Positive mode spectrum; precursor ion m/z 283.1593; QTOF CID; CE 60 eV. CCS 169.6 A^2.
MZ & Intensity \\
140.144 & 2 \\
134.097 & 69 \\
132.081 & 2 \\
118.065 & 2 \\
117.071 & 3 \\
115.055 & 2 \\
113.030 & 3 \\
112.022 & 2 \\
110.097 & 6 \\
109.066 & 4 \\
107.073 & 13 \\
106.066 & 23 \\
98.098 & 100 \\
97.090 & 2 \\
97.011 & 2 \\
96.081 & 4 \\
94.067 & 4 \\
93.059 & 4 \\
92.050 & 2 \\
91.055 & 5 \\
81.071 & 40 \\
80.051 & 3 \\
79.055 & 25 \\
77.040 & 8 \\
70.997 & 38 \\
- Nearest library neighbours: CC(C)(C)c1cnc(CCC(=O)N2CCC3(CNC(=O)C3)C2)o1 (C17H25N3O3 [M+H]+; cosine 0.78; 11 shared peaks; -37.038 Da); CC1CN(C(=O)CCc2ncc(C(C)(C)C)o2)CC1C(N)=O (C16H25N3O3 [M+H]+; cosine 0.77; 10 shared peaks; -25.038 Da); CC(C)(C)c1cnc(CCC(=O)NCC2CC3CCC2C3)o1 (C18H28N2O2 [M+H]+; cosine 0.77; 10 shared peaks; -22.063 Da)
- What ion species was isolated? [M+H]+
- Mass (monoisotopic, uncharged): 282.1514
- Assigned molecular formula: C13H22N4OS
- Key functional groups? amide, secondary amine
- 2D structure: CCCNC(=O)C1(NCc2csnn2)CCCCC1
